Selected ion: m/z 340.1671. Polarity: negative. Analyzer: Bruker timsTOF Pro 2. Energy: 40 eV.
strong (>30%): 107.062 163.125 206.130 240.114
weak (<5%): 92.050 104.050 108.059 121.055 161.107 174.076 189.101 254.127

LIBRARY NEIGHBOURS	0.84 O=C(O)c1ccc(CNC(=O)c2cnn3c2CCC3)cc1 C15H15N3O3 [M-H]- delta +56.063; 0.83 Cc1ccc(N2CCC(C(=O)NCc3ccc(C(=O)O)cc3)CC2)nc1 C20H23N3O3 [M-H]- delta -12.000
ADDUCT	[M-H]-
NEUTRAL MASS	341.1739
CANDIDATE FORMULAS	C19H23N3O3 (+1.3 ppm), C16H24FN3O4 (-2.1 ppm), C11H27N5O5S (+3.2 ppm), C13H25F2N3O5 (-5.4 ppm), C14H29F2N3S2 (-8.0 ppm); 42 CHNOPSFCl formulas within 10 ppm
FORMULA	C19H23N3O3
FRAGMENTS	240.114 C14H14N3O-, 206.130 C11H16N3O-, 163.125 C10H15N2-, 107.062 C6H7N2-, 104.050 C7H6N-
RDBE	10
SMILES	CC(C)Cn1ncc(C(=O)NCc2ccc(C(=O)O)cc2)c1C1CC1
